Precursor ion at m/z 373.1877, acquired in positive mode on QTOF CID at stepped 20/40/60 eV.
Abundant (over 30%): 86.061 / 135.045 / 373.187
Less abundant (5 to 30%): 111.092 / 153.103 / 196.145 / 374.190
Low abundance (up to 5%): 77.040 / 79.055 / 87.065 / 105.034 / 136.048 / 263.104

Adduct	[M+H]+
Precursor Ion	C19H25N4O4+
Diagnostic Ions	135.045 = methylenedioxybenzyl or methoxybenzoyl, 77.040 = phenyl
Formula	C19H24N4O4
Rdbe	10
Smiles	C(=O)(NCc1ccc2c(c1)OCO2)N1CCOCC1c1c(C)nn(C)c1C
